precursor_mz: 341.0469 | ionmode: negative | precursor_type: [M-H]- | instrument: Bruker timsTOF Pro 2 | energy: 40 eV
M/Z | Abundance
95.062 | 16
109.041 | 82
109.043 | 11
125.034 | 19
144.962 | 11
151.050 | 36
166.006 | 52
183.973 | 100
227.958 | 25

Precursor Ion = C15H15Cl2N2O3-
Fragments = 183.973 C8H4Cl2N-, 166.006 C8H5ClNO-, 151.050 C7H7N2O2-, 125.034 C5H5N2O2-, 109.041 C5H5N2O-
Formula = C15H16Cl2N2O3
Smiles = C#CC(C)NC(=O)C(NC(=O)c1cc(Cl)ccc1Cl)C(C)O
